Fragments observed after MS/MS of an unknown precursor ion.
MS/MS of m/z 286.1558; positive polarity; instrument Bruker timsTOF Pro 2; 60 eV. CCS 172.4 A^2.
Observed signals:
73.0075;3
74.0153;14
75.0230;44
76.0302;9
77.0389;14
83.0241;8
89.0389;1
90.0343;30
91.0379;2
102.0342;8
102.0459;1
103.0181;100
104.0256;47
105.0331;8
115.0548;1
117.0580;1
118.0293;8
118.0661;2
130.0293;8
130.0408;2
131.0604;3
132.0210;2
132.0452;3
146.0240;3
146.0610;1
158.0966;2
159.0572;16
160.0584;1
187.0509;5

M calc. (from [M+H]+): 286.1558 - 1.0073 = 285.1485 Da
There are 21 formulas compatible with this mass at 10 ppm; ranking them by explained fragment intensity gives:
C16H19N3O2 +2.8 ppm, 100%
C9H16FN9O +8.2 ppm, 91%
C11H20ClN7 +5.8 ppm, 80%
Since C16H19N3O2 explains more fragment intensity than any rival, it was chosen (+2.8 ppm, RDBE 9).
Fragment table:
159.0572 C9H7N2O+, loss of C7H13NO
103.0181 C7H3O+, loss of C9H17N3O
90.0343 C6H4N+, loss of C10H16N2O2
75.0230 C6H3+, loss of C10H17N3O2
74.0153 C6H2+, loss of C10H18N3O2
Matched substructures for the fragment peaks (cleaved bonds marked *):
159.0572 *c1ccc(-c2nc(C)no2)cc1
103.0181 *C(=O)c1ccc(*)cc1
75.0230 *c1ccc(*)cc1
74.0153 *c1ccc(*)cc1
Identified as Cc1noc(-c2ccc(C(=O)N3CCCCCC3)cc2)n1 (molecular formula C16H19N3O2).
